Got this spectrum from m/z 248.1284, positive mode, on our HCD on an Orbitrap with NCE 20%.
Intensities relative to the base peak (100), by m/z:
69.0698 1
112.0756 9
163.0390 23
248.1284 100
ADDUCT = [M+H]+
NEUTRAL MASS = 247.1208
CANDIDATE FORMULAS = C14H17NO3 (+1.1 ppm), C7H17N7OS (-1.6 ppm), C12H19F2NS (+2.0 ppm); 5 CHNOPSFCl formulas within 5 ppm
FORMULA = C14H17NO3
SMILES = O=C(c1ccc2c(c1)OCCO2)N1CCCCC1
